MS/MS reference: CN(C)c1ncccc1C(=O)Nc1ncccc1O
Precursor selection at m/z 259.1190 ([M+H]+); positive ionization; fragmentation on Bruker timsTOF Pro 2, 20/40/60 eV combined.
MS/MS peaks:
259.120 5 C13H15N4O2+
149.072 100 C8H9N2O+
121.077 11 C7H9N2+
94.066 4
92.050 3 C6H6N+
80.051 4 C5H6N+
78.035 12 C5H4N+
